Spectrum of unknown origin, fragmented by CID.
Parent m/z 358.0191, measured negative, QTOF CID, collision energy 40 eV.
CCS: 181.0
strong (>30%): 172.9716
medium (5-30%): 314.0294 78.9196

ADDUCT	[M-H]-
FORMULA	C16H14BrN3O2
GROUPS	carboxylic acid, benzene ring, pyridine, pyrazole, aryl bromide
SMILES	Cc1nn(Cc2cc(C(=O)O)c3ccccc3n2)c(C)c1Br
